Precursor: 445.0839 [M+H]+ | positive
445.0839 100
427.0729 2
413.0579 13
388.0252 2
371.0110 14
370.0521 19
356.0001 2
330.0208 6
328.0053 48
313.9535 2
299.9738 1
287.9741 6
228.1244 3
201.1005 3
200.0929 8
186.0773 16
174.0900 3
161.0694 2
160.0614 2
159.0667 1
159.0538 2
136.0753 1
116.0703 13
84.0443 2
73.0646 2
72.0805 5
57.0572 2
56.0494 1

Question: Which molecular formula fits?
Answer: C15H21IN6O2
Question: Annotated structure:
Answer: COC(=O)NC(C)CNc1nccc(-c2cn(C(C)C)nc2I)n1
Question: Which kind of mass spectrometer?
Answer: Orbitrap ID-X
Question: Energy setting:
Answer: NCE 20/45/60 merged
